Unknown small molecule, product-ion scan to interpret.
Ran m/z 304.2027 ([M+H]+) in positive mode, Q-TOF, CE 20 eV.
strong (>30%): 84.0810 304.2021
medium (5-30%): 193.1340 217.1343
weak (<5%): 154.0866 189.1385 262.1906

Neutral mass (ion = [M+H]+): 304.2027 - 1.0073 = 303.1954 Da.
10 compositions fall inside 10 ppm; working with C17H25N3O2 (+2.5 ppm; RDBE 7).
Peak-by-peak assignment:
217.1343 C13H17N2O+, loss of C4H9NO
193.1340 C11H17N2O+, loss of C6H9NO
84.0810 C5H10N+, loss of C12H16N2O2; tetrahydropyridinium (piperidine type)
Observed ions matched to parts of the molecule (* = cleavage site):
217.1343 *Cc1cccc(NC(=O)C2CCCCN2)c1
193.1340 *Nc1cccc(CN(CC)C(C)=O)c1
84.0810 *C1CCCCN1
Hence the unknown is CCN(Cc1cccc(NC(=O)C2CCCCN2)c1)C(C)=O, corresponding to C17H25N3O2.
